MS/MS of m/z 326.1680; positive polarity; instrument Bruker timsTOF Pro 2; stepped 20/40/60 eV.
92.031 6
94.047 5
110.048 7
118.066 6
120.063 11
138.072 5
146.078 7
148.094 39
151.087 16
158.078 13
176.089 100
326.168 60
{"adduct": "[M+H]+", "neutral_mass": "325.1602", "formula": "C16H21F2N3O2", "fragments": "176.089 C8H12F2NO+; 158.078 C8H10F2N+; 148.094 C7H12F2N+", "smiles": "CC1CN(C(=O)C2CCN(CC(F)F)CC2)c2cccnc2O1"}
